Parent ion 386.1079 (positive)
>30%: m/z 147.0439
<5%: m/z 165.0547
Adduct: [M+NH4]+
Candidate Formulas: C11H21N4O4PS2 (-0.3 ppm), C16H16O10 (-0.7 ppm), C10H21Cl2F2N4O2P (-1.8 ppm), C11H16ClF2N6O2P (+3.2 ppm); 77 CHNOPSFCl formulas within 5 ppm
Formula: C16H16O10
Precursor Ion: C16H20NO10+
Smiles: COC(=O)C(O)(CC(=O)O)C(OC(=O)C=Cc1ccc(O)cc1)C(=O)O
Instrument: Orbitrap ID-X
Collision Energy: NCE 15
